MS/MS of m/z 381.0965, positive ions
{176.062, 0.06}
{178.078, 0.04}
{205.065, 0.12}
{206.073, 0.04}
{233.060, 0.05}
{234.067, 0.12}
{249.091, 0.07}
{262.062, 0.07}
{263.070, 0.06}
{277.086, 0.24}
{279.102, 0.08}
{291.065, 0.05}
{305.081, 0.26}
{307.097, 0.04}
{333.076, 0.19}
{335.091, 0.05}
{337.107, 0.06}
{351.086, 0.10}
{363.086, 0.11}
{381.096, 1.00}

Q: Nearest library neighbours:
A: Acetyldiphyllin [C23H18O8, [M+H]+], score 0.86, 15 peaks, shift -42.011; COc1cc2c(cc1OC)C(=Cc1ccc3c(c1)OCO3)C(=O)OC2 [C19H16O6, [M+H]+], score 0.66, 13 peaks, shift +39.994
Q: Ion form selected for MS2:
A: [M+H]+
Q: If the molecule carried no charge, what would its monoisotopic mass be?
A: 380.0896
Q: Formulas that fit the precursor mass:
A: C21H16O7 (-1.0 ppm), C11H20ClF3N4O3S (-1.2 ppm), C17H18ClFN4OS (+4.8 ppm); 88 CHNOPSFCl formulas within 5 ppm
Q: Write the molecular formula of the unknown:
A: C21H16O7
Q: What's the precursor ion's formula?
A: C21H17O7+
Q: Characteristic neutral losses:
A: H2O (water) to 363.086, CH2O (formaldehyde) to 351.086
Q: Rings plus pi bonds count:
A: 14
Q: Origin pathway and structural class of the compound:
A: Shikimates and Phenylpropanoids / Lignans / Arylnaphthalene and aryltetralin lignans
Q: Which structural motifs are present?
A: lactone, phenol, methoxy, benzene ring
Q: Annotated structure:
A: c12ccc(-c3c4c(c(O)c5cc(OC)c(OC)cc35)COC4=O)cc1OCO2
Q: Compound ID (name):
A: Diphyllin
Q: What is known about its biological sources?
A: Cleistanthus collinus, Justicia procumbens and 17 more
Q: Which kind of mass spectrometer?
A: Orbitrap ID-X, MSn scans merged into one pseudo-MS2
Q: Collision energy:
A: merged NCE 20/40/45/60
